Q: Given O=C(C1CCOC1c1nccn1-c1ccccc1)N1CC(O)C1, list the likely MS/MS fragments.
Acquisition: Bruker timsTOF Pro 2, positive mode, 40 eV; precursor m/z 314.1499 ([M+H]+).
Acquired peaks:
Product m/z  height       ion
173.0714     999          C10H9N2O+
241.0977     913          C14H13N2O2+
171.0557     277          C10H7N2O+
197.1078     250          C13H13N2+
195.0923     178          C13H11N2+
145.0765     168          C9H9N2+
223.0872     130          C14H11N2O+
211.0865     122          C13H11N2O+
97.0284      121          C5H5O2+
100.0394     101          C4H6NO2+
185.1083     100          C12H13N2+
183.0910     94           C12H11N2+
69.0337      85           C4H5O+
157.0762     83           C10H9N2+
213.1019     80           C13H13N2O+
215.1181     73           C13H15N2O+
182.0845     71           C12H10N2+
184.0996     69           C12H12N2+
314.1508     51           C17H20N3O3+
284.1397     45           C16H18N3O2+
Ion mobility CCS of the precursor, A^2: 171.1
